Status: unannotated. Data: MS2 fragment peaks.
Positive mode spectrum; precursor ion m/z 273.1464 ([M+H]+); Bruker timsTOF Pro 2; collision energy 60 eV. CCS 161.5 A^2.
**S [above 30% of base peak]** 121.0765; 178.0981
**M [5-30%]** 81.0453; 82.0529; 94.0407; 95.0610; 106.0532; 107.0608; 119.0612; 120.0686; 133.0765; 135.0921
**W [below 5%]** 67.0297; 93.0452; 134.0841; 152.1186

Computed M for [M+H]+: 273.1464 - 1.0073 = 272.1391
At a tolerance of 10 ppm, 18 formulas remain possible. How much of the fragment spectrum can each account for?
C13H16N6O +2.1 ppm, 100%
C10H17FN6O2 -2.1 ppm, 100%
C11H21N4O2P -4.0 ppm, 100%
C12H21ClN4O -4.6 ppm, 75%
Rather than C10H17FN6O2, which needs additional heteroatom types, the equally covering C13H16N6O is selected (+2.1 ppm, RDBE 9).
Fragment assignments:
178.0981 C9H12N3O+, loss of C4H5N3
135.0921 C8H11N2+, loss of C5H6N4O
121.0765 C7H9N2+, loss of C6H8N4O
119.0612 C7H7N2+, loss of C6H10N4O
81.0453 C4H5N2+, loss of C9H12N4O
On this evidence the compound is 3-amino-N-({5H,6H,7H,8H-imidazo[1,2-a]pyridin-7-yl}methyl)pyrazine-2-carboxamide (C13H16N6O), SMILES Nc1nccnc1C(=O)NCC1CCn2ccnc2C1.
